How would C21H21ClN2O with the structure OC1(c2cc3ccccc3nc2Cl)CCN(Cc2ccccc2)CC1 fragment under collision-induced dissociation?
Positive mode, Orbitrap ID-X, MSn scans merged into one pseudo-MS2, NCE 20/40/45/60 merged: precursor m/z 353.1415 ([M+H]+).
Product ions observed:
strong (>30%): 65.038 [C5H5+] 91.054 [C7H7+] 353.141 [C21H22ClN2O+]
medium (5-30%): 170.060 [C11H8NO+] 206.037 [C11H9ClNO+] 209.107 [C14H13N2+] 335.131 [C21H20ClN2+]
weak (<5%): 51.023 [C4H3+] 63.023 115.054 [C9H7+] 142.065 [C10H8N+] 152.049 [C11H6N+] 190.042 [C11H9ClN+]
